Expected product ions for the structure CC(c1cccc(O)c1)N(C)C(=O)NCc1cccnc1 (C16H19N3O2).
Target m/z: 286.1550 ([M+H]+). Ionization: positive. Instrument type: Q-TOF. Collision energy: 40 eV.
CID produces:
mz=93.0580 | i=17
mz=121.0657 | i=10
mz=135.0561 | i=100
